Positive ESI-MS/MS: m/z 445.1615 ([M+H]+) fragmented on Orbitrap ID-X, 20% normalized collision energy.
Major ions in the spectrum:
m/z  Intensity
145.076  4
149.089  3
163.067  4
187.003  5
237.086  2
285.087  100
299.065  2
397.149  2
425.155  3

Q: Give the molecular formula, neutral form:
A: C21H22F2N6OS
Q: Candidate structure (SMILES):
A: Cc1ccc(-n2nnnc2CN2CCN(C(=O)c3ccccc3SC(F)F)CC2)cc1
